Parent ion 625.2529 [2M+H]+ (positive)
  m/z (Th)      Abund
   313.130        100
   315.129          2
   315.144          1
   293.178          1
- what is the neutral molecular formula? C16H16N4O3
- Give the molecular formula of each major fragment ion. 313.130 C16H17N4O3+
- Instrument: Bruker timsTOF Pro 2
- Energy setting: 20 eV
- CCS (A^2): 238.1
